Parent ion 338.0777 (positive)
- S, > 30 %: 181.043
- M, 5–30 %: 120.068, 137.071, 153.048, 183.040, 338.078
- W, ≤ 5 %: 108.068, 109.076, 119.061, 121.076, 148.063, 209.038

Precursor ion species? [M+H]+
Which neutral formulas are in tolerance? C15H13F2N3O2S (+2.3 ppm), C18H7N7O (-2.3 ppm), C13H18F2NO3PS (-2.6 ppm), C10H13F6N3OS (+6.1 ppm), C10H22ClFNO4PS (+7.3 ppm); 95 CHNOPSFCl formulas within 10 ppm
Elemental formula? C15H13F2N3O2S
Parent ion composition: C15H14F2N3O2S+
Which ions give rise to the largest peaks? 209.038 C9H9N2O2S+; 181.043 C8H9N2OS+; 153.048 C7H9N2S+
What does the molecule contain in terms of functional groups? amide; lactam; benzene ring; thiazole; aryl fluoride
Deduced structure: O=C(Cc1csc(N2CCCC2=O)n1)Nc1cc(F)ccc1F
MS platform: Bruker timsTOF Pro 2
Which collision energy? stepped 20/40/60 eV
Collision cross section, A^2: 177.1
